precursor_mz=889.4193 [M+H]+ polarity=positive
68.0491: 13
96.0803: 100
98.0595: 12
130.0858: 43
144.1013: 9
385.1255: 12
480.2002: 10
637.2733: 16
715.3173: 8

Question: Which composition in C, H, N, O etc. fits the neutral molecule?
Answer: C49H54F2N8O6
Question: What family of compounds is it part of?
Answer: Benzenoids > Fluorenes
Question: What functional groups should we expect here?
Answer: amide; methoxy; carbamate; benzene ring; piperidine; pyrrolidine; imidazole
Question: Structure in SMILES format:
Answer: COC(=O)NC(C(=O)N1CC2(CC2)CC1c1ncc(-c2ccc3c(c2)C(F)(F)c2cc(-c4ccc5nc(C6C7CCC(C7)N6C(=O)C(NC(=O)OC)C(C)C)[nH]c5c4)ccc2-3)[nH]1)C(C)C
Question: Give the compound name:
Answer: Ledipasvir
Question: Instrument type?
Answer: Orbitrap ID-X
Question: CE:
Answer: 45% (normalized)
